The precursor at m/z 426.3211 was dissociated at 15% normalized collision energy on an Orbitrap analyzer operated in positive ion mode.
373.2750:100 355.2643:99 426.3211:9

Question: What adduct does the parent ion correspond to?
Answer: [M+NH4]+
Question: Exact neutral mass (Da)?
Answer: 408.2876
Question: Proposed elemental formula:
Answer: C24H40O5
Question: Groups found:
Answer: carboxylic acid, alcohol, steroid-type tetracycle
Question: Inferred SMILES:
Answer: CC(CCC(=O)O)C1CCC2C3C(O)CC4CC(O)CCC4(C)C3CC(O)C12C
Question: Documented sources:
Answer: Homo sapiens, Caenorhabditis elegans
